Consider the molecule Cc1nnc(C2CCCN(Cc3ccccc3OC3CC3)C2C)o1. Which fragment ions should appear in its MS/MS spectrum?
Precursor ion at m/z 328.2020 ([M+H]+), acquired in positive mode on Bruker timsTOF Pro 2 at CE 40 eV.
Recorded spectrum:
s [> 30 %]	91.055 [C7H7+],107.050 [C7H7O+],119.086 [C9H11+],147.081 [C10H11O+]
m [5–30 %]	117.071 [C9H9+],129.071 [C10H9+],132.058 [C7H6N3+]
w [≤ 5 %]	77.039 [C6H5+],119.050 [C8H7O+],128.063 [C10H8+],131.050 [C9H7O+],145.065 [C10H9O+]
